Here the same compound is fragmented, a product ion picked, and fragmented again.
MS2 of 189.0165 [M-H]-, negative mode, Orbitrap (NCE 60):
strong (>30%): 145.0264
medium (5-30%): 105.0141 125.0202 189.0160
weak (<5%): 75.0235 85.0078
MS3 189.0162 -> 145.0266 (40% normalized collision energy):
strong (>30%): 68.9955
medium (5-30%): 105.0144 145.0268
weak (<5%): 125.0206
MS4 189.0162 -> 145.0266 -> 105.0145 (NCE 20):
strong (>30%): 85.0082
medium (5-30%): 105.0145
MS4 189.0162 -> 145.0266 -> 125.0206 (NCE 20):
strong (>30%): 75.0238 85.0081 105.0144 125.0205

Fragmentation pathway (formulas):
C8H4F3O2- -(CO2)-> C7H4F3- -(F2H2)-> C7H2F-
C8H4F3O2- -(CO2)-> C7H4F3- -(FH)-> C7H3F2-
Question: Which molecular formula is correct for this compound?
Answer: C8H5F3O2
Question: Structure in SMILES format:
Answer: O=C(O)c1ccc(C(F)(F)F)cc1
Question: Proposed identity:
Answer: 4-(Trifluoromethyl)benzoic acid
